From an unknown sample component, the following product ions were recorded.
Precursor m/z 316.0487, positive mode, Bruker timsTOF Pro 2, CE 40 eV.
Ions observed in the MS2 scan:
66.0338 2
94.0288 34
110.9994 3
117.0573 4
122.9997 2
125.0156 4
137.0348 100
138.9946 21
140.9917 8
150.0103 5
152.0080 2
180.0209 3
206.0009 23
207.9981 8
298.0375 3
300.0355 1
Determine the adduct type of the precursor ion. [M+H]+. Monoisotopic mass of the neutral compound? 315.0411. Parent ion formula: C15H11ClN3O3+. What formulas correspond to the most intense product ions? 206.0009 C10H5ClNO2+; 150.0103 C8H5ClN+; 137.0348 C6H5N2O2+; 125.0156 C7H6Cl+; 117.0573 C8H7N+; 94.0288 C5H4NO+. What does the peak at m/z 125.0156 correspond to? C7H6Cl+. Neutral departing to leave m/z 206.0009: C5H6N2O. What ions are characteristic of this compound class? 125.0156 = chlorobenzyl. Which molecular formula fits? C15H10ClN3O3. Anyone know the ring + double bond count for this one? 12. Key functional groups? amide, phenol, benzene ring, pyridine, aryl chloride. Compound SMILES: O=C(Nc1ncccc1O)c1cc(-c2ccccc2Cl)on1.
